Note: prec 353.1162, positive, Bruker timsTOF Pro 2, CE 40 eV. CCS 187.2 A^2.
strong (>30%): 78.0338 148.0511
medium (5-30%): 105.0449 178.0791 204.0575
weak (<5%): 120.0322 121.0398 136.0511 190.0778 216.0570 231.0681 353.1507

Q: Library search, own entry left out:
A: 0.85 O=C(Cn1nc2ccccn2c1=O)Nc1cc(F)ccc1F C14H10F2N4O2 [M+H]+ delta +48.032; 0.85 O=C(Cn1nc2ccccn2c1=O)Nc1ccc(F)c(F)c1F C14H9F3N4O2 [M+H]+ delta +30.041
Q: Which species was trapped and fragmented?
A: [M+H]+
Q: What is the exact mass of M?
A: 352.1084
Q: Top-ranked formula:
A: C17H13FN6O2
Q: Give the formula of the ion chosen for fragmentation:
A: C17H14FN6O2+
Q: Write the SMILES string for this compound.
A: O=C(Cn1nc2ccccn2c1=O)Nc1ccc(-n2cccn2)c(F)c1
